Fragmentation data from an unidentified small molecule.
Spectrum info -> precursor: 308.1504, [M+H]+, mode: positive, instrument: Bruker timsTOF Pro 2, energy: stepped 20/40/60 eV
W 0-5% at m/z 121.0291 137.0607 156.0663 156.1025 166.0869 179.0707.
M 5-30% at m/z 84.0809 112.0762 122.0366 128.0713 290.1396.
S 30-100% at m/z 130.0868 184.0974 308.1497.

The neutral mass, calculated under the [M+H]+ assumption, is 308.1504 - 1.0073 = 307.1431 Da.
We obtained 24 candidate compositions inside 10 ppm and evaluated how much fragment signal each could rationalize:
C9H21N7O3S +1.5 ppm, 98%
C16H21NO5 +3.7 ppm, 100%
C14H23F2NO2S +4.5 ppm, 99%
C10H22N5O4P +7.1 ppm, 98%
C9H18FN7O4 +8.8 ppm, 96%
Coverage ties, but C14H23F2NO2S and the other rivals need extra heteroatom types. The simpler C16H21NO5 is right (+3.7 ppm; RDBE 7).
Which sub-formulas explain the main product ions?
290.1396 C16H20NO4+, loss of water (H2O)
184.0974 C9H14NO3+, loss of C7H8O2
179.0707 C10H11O3+, loss of C6H11NO2
156.1025 C8H14NO2+, loss of C8H8O3
130.0868 C6H12NO2+, loss of C10H10O3
128.0713 C6H10NO2+, loss of C10H12O3
122.0366 C7H6O2+, loss of C9H16NO3
112.0762 C6H10NO+, loss of C10H12O4
84.0809 C5H10N+, loss of C11H12O5; tetrahydropyridinium (piperidine type)
Taken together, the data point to COc1ccccc1OCCC(=O)N1CCCC(C(=O)O)C1 (C16H21NO5).
